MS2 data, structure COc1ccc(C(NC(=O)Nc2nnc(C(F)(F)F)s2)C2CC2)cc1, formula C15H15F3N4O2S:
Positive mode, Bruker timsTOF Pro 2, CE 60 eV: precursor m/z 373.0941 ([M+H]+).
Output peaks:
strong (>30%): 85.9692 91.0544 121.0659 134.0604 146.0743 195.9805
medium (5-30%): 91.0510 103.0538 105.0705 127.0517 128.0633 129.0685 131.0497 145.0625 149.0838 161.0942
